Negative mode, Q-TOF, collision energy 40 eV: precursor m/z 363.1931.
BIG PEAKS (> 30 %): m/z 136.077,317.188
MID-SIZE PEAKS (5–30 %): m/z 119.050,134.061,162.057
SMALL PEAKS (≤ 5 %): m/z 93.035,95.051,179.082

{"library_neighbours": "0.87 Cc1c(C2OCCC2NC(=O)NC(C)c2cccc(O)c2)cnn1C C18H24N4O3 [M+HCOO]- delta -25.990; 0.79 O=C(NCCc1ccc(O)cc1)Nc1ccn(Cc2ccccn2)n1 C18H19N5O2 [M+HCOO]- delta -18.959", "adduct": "[M+HCOO]-", "formula": "C18H26N2O3", "neutral_losses": "CH2O2 (formic acid from the adduct) to 317.188", "smiles": "c1(O)cccc(C(C)NC(=O)NC2CCOC23CCCCC3)c1"}
